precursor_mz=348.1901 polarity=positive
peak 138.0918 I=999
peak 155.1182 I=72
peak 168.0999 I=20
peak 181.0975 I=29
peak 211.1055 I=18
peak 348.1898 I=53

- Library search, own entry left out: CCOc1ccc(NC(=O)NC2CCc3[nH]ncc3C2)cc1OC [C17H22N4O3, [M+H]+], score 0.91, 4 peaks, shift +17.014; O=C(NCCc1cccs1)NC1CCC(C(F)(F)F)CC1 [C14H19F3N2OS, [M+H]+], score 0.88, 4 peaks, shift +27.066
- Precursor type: [M+H]+
- Neutral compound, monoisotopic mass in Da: 347.1821
- Suggest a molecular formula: C16H24F3N3O2
- Assign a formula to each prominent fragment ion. 155.1182 C8H15N2O+; 138.0918 C8H12NO+
- Annotation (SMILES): O=C1CC2(NC(=O)NC(C3CCCC3)C(F)(F)F)CCCCC2N1
- State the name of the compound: rac-3-[(3aR,7aS)-2-oxo-octahydro-1H-indol-3a-yl]-1-(1-cyclopentyl-2,2,2-trifluoroethyl)urea
- Instrument: Bruker timsTOF Pro 2
- Collision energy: 20 eV
- CCS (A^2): 184.5
